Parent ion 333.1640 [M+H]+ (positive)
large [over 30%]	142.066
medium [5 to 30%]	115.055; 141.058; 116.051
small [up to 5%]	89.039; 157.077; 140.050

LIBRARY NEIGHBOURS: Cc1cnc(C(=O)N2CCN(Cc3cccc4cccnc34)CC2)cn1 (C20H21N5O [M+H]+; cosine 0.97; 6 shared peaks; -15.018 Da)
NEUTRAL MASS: 332.1558
FORMULA: C18H24N2O2S
FRAGMENTS: 142.066 C10H8N+, 141.058 C10H7N+
GROUPS: sulfone, tertiary amine, benzene ring, pyridine
SMILES: CN(Cc1cccc2cccnc12)C1CCCCC1S(C)(=O)=O
NAME: 2-methanesulfonyl-N-methyl-N-[(quinolin-8-yl)methyl]cyclohexan-1-amine
INSTRUMENT: Bruker timsTOF Pro 2
COLLISION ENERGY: 60 eV
CCS: 170.7
